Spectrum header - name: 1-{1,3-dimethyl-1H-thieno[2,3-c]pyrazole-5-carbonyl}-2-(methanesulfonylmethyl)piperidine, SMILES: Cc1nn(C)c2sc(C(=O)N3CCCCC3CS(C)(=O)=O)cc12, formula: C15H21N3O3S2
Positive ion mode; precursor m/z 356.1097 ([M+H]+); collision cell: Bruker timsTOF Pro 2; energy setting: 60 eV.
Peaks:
(84.0810, 8) (110.0063, 99) (120.0813, 32) (125.0298, 8) (127.0331, 10)
(133.0760, 8) (136.0217, 18) (136.0756, 21) (137.0172, 21) (141.0486, 17)
(149.0841, 17) (151.0327, 40) (165.0118, 9) (165.0485, 32) (166.0566, 23)
(179.0281, 100)
CCS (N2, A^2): 182.1
